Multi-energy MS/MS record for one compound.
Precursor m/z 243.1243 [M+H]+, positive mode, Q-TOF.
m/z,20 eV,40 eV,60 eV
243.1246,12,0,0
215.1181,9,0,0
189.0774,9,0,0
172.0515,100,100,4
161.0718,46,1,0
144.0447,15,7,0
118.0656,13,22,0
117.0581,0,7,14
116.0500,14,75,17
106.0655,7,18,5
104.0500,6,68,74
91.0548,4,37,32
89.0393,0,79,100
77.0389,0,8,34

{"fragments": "172.0515 C9H6N3O+, 77.0389 C6H5+", "formula": "C13H14N4O", "smiles": "c1(-c2[nH]nnc2C(=O)NCC2CC2)ccccc1"}
